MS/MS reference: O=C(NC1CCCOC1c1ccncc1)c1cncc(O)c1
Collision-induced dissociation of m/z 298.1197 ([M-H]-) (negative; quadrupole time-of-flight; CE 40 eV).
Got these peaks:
298.117,87  189.067,76(C10H9N2O2-)  161.038,20(C8H5N2O2-)  137.036,774(C6H5N2O2-)  133.044,25
119.026,157(C6H3N2O-)  94.030,1000(C5H4NO-)  93.021,86(C5H3NO-)  78.035,188(C5H4N-)
CCS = 177.4
